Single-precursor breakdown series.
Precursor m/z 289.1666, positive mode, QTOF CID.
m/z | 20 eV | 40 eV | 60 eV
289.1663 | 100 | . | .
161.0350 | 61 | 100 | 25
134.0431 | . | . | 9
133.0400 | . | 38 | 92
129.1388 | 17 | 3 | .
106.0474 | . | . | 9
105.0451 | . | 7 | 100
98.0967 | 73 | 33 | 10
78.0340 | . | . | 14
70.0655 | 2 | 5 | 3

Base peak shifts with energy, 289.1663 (C15H21N4O2+) first, then 105.0451 (C6H5N2+) at the top of the ramp.
ADDUCT: [M+H]+
FRAGMENTS: 161.0350 C8H5N2O2+, 133.0400 C7H5N2O+, 129.1388 C7H17N2+, 105.0451 C6H5N2+, 98.0967 C6H12N+, 78.0340 C5H4N+
FORMULA: C15H20N4O2
SMILES: CN1CCC(N(C)C(=O)c2ccc3[nH]c(=O)[nH]c3c2)CC1
